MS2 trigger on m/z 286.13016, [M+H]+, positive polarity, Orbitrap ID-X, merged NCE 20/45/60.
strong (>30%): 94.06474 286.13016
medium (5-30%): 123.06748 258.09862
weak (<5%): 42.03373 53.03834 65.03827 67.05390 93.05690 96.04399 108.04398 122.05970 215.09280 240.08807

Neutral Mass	285.1226
Neutral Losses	C2H4 (ethylene) to 258.09862
Formula	C14H15N5O2
Smiles	CCn1ncc2ncn(Cc3ccn(C)c(=O)c3)c(=O)c21
